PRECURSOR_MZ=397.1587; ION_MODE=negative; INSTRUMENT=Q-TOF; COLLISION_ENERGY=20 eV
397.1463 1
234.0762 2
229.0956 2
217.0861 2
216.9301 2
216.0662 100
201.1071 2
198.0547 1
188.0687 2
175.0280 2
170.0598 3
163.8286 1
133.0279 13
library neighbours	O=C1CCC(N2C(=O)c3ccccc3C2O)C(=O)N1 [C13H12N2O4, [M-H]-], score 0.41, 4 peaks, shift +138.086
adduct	[M-H]-
formula	C22H23FN2O4
fragments	216.0662 C12H10NO3-, 170.0598 C11H8NO-, 133.0279 C8H5O2-
smiles	N1(C(=O)COc2cccc(C(=O)NC3CC3)c2)CCOC(c2ccc(F)cc2)C1
